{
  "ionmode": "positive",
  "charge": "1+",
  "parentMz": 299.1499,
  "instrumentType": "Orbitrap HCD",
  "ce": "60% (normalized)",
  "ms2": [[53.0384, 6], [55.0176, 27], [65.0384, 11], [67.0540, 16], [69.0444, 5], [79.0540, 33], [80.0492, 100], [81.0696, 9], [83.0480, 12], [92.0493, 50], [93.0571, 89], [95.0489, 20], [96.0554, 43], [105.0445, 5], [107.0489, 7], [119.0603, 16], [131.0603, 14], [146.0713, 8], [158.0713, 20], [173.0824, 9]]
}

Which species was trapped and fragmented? [M+H]+. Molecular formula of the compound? C16H18N4O2. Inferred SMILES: O=C(Nc1cnn(Cc2ccncc2)c1)C1CC12CCOC2.
